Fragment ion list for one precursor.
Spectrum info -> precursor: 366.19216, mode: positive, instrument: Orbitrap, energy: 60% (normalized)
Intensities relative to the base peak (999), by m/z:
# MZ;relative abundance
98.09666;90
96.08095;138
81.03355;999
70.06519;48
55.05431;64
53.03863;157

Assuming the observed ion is [M+H]+, M is 366.19216 - 1.0073 = 365.1849 Da.
Accurate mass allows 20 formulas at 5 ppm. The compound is C20H23N5O2 (-0.8 ppm, 12 rings plus double bonds).
Subformula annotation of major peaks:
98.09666 C6H12N+, loss of C14H12N4O2
96.08095 C6H10N+, loss of C14H14N4O2
81.03355 C5H5O+, loss of C15H19N5O
55.05431 C4H7+, loss of C16H17N5O2
53.03863 C4H5+, loss of C16H19N5O2
Substructures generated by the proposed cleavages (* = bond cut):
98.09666 *C1CCN(C)CC1
96.08095 *C1CCN(C)CC1
81.03355 *Cc1ccco1
Here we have N-[(furan-2-yl)methyl]-N-(1-methylpiperidin-4-yl)-6-(1H-pyrazol-1-yl)pyridine-2-carboxamide, C20H23N5O2, whose SMILES is C1CN(C)CCC1N(Cc1ccco1)C(=O)c1cccc(-n2cccn2)n1.
